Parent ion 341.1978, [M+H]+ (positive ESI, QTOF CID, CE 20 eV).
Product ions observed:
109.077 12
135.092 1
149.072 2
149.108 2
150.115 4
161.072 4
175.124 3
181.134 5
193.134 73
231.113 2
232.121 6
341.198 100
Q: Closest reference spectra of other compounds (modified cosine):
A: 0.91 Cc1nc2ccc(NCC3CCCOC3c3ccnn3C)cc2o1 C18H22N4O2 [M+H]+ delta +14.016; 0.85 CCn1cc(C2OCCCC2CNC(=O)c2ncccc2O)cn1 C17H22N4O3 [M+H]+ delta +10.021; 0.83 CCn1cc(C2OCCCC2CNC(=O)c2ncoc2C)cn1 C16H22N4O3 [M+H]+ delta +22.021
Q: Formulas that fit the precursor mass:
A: C19H24N4O2 (+1.8 ppm), C13H26F2N4O4 (-5.0 ppm), C12H29FN6S2 (+7.7 ppm); 37 CHNOPSFCl formulas within 10 ppm
Q: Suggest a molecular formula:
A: C19H24N4O2
Q: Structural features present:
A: aniline nitrogen, benzene ring, pyrazole
Q: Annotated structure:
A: C1COC(c2ccnn2CC)C(CNc2ccc3nc(C)oc3c2)C1
